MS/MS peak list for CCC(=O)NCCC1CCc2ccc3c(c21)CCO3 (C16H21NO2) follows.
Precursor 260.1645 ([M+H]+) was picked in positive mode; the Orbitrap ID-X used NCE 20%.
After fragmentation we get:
57.0335 3 C3H5O+
159.0805 5 C11H11O+
161.0960 5 C11H13O+
187.1118 12 C13H15O+
204.1383 100 C13H18NO+
260.1645 40 C16H22NO2+
